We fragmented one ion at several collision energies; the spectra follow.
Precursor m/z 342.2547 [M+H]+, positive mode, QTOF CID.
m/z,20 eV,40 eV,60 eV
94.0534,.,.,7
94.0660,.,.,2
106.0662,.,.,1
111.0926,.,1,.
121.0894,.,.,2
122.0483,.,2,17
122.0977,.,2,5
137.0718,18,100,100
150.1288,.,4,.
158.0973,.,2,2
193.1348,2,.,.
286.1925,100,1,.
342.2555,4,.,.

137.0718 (C7H9N2O+) becomes the base peak at high energy, while 286.1925 (C17H24N3O+) holds that role at low energy.
- Write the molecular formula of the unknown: C21H31N3O
- Candidate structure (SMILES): CCc1cccc(CC)c1NC(=O)c1cc(C(C)C)n(C(C)(C)C)n1
